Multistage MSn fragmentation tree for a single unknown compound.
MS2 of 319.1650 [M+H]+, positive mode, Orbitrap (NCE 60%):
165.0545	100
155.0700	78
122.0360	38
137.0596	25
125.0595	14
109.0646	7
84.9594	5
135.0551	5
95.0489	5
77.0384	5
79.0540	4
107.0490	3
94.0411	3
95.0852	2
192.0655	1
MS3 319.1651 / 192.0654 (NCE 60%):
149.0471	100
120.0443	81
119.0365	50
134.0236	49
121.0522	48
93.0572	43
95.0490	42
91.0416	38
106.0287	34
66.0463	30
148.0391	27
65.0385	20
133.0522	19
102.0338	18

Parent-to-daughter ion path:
C17H23N2O4+, minus C7H13NO gives C10H10NO3+
MolecularFormula: C17H22N2O4. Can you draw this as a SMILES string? COc1cc(OC)cc(C(=O)NCC(c2ccco2)N(C)C)c1.
